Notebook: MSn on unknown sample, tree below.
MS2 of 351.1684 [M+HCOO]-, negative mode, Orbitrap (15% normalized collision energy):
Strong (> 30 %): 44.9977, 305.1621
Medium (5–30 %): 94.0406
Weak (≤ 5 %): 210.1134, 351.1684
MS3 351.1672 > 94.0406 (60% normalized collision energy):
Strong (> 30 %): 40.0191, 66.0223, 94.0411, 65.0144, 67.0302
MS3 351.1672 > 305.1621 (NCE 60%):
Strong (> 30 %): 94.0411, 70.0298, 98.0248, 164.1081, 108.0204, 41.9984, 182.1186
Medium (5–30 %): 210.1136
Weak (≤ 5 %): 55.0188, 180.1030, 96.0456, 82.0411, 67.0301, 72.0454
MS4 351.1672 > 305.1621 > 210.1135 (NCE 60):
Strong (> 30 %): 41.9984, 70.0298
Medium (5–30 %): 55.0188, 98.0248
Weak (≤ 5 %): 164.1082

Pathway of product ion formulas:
C16H23N4O5- -(C12H19NO5)-> C4H4N3-
C16H23N4O5- -(CH2O2)-> C15H21N4O3- -(C4H5N3)-> C11H16NO3-
Q: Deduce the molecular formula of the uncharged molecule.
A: C15H22N4O3
Q: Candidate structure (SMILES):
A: O=C(NC1CCC(CO)CC1)C1CC(=O)N(c2cn[nH]c2)C1
